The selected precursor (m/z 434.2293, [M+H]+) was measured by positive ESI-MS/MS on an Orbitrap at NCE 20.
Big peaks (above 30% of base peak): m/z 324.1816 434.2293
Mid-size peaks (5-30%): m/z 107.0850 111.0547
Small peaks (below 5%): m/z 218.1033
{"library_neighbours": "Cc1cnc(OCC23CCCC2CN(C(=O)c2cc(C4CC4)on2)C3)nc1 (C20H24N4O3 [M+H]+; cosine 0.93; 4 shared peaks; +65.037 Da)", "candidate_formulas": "C21H37FNO3PS (+1.0 ppm), C23H27N7O2 (-1.4 ppm), C17H38Cl2FN5S (+2.6 ppm), C16H33F2N3O8 (-3.6 ppm), C17H31F4N3O5 (+4.7 ppm); 59 CHNOPSFCl formulas within 5 ppm", "formula": "C23H27N7O2", "smiles": "c1(C)cc(C)nn1-c1ccc(C(=O)N2CC3CCCC3(COc3ncc(C)cn3)C2)nn1"}
